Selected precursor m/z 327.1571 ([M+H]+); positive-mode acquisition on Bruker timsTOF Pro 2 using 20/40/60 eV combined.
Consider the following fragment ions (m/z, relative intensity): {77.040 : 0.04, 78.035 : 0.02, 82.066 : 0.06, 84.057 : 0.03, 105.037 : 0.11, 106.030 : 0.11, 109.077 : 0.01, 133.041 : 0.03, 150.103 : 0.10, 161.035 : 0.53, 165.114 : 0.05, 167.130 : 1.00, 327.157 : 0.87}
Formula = C16H18N6O2
Smiles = Cn1cnnc1C1CCN(C(=O)c2cc(-c3ccco3)[nH]n2)CC1
